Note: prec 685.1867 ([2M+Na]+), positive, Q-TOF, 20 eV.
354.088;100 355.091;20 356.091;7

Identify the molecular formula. C16H17N3O3S.
